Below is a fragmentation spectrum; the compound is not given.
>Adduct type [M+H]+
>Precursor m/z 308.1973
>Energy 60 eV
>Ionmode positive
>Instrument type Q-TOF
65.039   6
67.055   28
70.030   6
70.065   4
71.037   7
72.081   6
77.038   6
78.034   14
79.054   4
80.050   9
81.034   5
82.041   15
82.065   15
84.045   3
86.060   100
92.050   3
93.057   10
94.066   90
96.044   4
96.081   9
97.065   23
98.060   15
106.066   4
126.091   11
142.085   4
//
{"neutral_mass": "307.1896", "precursor_ion": "C16H26N3O3+", "fragments": "126.091 C7H12NO+, 98.060 C5H8NO+, 97.065 C6H9O+, 94.066 C6H8N+, 86.060 C4H8NO+, 82.065 C5H8N+, 78.034 C5H4N+, 67.055 C5H7+", "formula": "C16H25N3O3", "rdbe": "6", "groups": "amide; methoxy; tertiary amine; pyridine; pyrrolidine", "smiles": "CCCNC(=O)CN1CC(OC)CC1COc1cccnc1"}
